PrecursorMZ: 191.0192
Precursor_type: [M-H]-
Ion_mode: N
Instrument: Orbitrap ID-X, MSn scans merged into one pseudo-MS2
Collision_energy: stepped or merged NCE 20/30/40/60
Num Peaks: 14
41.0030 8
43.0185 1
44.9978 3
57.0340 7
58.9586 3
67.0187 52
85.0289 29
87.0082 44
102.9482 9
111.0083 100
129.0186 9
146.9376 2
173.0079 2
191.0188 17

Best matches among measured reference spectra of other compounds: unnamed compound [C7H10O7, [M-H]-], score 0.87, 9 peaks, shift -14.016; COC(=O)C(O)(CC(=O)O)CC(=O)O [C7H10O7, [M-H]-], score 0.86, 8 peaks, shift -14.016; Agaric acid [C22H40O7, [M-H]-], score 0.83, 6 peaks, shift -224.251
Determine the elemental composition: C6H8O7
Formula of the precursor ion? C6H7O7-
Predicted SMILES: O=C(O)CC(O)(CC(=O)O)C(=O)O
Library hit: citric acid
